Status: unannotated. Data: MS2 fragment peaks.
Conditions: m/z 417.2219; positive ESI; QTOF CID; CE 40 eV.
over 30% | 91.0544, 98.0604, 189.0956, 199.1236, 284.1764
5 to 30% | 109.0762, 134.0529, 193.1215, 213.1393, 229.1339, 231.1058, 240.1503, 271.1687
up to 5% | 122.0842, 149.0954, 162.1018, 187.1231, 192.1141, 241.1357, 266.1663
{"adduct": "[M+H]+", "formula": "C21H26F2N6O", "smiles": "Cc1nn(Cc2ccccc2)c(C)c1C1COCCN1Cc1ncnn1CC(F)F", "name": "3-(1-benzyl-3,5-dimethyl-1H-pyrazol-4-yl)-4-{[1-(2,2-difluoroethyl)-1H-1,2,4-triazol-5-yl]methyl}morpholine"}
